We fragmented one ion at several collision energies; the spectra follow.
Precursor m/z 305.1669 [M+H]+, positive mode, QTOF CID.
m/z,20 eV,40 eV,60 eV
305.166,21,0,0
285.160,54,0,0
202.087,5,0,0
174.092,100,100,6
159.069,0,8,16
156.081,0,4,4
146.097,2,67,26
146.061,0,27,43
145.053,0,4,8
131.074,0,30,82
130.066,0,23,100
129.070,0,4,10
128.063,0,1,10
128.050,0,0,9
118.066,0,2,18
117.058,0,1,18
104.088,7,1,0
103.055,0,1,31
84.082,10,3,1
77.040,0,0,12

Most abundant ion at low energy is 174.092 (C11H12NO+); at high energy it is 130.066 (C6H9FNO+).
Q: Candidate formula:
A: C17H21FN2O2
Q: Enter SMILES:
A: CCOc1cccc2[nH]cc(CC(=O)NCC3(CF)CC3)c12
